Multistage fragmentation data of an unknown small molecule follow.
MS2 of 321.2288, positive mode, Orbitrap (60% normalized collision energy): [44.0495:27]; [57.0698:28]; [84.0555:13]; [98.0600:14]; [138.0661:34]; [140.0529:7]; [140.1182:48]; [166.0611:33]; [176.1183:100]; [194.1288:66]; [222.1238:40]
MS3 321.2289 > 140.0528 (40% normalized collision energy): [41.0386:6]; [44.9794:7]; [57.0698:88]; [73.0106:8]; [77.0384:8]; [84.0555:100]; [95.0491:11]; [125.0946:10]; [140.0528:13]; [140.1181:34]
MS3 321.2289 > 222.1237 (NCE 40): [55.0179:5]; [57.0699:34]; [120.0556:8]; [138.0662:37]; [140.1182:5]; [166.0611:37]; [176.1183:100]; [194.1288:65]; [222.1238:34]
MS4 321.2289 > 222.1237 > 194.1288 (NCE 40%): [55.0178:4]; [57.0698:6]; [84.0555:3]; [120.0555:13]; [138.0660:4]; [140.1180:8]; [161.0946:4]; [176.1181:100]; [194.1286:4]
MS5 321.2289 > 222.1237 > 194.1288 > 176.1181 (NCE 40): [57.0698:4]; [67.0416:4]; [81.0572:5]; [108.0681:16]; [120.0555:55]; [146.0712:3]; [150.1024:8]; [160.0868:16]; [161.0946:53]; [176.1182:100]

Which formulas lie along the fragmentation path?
C17H29N4O2+ -(C6H13N)-> C11H16N3O2+ -(CO)-> C10H16N3O+ -(H2O)-> C10H14N3+
{"adduct": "[M+H]+", "formula": "C17H28N4O2", "smiles": "CN1CC(C(=O)Nc2cc(C(C)(C)C)nn2C(C)(C)C)CC1=O"}
